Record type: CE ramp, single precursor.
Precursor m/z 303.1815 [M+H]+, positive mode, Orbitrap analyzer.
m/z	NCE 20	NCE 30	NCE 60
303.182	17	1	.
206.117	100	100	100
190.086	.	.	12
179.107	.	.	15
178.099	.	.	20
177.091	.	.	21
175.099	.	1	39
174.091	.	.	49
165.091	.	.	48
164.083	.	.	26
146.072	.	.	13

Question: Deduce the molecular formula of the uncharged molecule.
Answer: C16H22N4O2
Question: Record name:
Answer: 2-[(4,5-dimethyl-4H-1,2,4-triazol-3-yl)methyl]-6,7-dimethoxy-1,2,3,4-tetrahydroisoquinoline
Question: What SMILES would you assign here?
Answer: COc1cc2c(cc1OC)CN(Cc1nnc(C)n1C)CC2
